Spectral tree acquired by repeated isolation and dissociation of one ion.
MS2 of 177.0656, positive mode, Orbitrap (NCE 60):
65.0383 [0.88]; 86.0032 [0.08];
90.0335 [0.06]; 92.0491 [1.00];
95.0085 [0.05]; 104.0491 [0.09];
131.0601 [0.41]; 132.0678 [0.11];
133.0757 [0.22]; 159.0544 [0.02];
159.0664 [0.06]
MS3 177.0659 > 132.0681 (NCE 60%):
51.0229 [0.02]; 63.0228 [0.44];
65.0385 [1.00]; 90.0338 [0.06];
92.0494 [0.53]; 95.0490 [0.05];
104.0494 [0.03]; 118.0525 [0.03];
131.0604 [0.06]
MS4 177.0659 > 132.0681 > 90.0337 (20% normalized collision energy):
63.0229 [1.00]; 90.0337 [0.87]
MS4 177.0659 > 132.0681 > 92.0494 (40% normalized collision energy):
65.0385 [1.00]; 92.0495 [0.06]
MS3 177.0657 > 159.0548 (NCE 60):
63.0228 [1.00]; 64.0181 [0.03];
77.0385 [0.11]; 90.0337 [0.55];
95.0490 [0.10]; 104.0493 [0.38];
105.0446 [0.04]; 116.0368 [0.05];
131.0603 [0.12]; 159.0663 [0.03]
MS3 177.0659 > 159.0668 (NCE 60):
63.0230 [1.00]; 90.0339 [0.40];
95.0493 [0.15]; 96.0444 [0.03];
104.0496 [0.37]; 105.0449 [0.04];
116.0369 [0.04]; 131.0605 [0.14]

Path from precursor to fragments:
C9H9N2O2+ -(CHO2)-> C8H8N2+ -(C2H4N)-> C6H4N+
C9H9N2O2+ -(CHO2)-> C8H8N2+ -(C2H2N)-> C6H6N+
C9H9N2O2+ -(H2O)-> C9H7N2O+
1. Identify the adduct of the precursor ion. [M+H]+
2. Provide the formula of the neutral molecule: C9H8N2O2
3. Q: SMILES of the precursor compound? Cc1nc2ccc(C(=O)O)cc2[nH]1
